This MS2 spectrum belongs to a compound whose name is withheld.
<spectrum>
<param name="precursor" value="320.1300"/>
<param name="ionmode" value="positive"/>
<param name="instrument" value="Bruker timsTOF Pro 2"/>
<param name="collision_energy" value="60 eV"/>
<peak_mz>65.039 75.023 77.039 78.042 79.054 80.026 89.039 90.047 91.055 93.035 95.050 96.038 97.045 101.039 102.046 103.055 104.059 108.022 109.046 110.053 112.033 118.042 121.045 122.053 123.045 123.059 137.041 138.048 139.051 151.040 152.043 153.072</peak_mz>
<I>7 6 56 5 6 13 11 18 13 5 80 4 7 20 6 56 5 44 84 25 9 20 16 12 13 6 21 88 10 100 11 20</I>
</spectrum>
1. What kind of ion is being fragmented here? [M+H]+
2. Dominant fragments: 153.072 C9H10FO+, 138.048 C8H7FO+, 137.041 C8H6FO+, 109.046 C7H6F+, 77.039 C6H5+
3. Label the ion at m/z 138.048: C8H7FO+
4. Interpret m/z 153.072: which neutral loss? C8H9NO3
5. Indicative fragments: 109.046 = fluorobenzyl; 91.055 = benzyl/tropylium; 77.039 = phenyl
6. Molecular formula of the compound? C17H18FNO4
7. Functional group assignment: amide, phenol, methoxy, benzene ring, aryl fluoride
8. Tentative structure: COc1ccc(C(=O)NCCc2ccc(OC)c(F)c2)c(O)c1
